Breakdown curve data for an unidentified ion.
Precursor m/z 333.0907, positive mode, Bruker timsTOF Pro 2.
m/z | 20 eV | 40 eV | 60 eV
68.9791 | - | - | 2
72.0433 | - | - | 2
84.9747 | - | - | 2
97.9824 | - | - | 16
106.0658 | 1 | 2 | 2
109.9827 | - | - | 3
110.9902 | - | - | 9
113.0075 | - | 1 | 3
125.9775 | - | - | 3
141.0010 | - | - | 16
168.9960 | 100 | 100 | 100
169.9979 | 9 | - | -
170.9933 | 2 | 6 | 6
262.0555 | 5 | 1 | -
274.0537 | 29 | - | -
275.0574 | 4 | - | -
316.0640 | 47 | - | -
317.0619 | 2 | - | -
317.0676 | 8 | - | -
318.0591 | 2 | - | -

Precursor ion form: [M+H]+. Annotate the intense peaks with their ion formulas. 316.0640 C16H14NO4S+; 274.0537 C14H12NO3S+; 168.9960 C7H5O3S+; 141.0010 C6H5O2S+; 97.9824 C4H2OS+. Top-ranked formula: C16H16N2O4S. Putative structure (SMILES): COC(=O)c1ccc(C(=O)N(CCC(N)=O)c2ccccc2)s1.
